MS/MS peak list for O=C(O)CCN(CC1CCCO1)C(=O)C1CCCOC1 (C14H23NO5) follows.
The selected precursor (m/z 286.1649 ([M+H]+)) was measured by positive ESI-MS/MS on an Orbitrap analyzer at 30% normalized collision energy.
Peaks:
<pre>
57.0698 | 3
67.0541 | 8
85.0646 | 23
113.0596 | 6
114.0912 | 35
156.1018 | 5
174.1124 | 100
286.1647 | 12
</pre>
